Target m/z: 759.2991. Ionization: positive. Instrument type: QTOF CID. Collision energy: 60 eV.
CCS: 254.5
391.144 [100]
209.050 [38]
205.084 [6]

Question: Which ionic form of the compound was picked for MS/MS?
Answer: [2M+Na]+
Question: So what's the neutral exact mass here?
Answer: 368.1548
Question: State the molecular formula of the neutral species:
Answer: C18H22F2N2O4
Question: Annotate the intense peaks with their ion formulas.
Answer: 209.050 C8H8F2N2NaO+
Question: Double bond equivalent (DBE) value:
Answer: 8
Question: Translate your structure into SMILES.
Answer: CC(=O)Nc1cc(NC(=O)CC2(CC(=O)O)CCCCC2)c(F)cc1F
